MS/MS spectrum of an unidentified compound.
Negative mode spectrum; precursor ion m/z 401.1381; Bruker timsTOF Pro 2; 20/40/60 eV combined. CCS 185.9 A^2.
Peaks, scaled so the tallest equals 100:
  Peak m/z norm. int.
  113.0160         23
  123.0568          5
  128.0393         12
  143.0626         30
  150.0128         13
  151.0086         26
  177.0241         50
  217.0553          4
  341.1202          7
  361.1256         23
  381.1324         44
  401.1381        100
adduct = [M-H]-
formula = C16H21F3N6OS
smiles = CC(C(=O)NCC1CC(Nc2ncnc3scnc23)C1)N(C)CC(F)(F)F
